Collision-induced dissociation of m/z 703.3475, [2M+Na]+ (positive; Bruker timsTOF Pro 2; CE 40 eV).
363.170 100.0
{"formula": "C20H24N2O3", "precursor_ion": "C40H48N4NaO6+"}
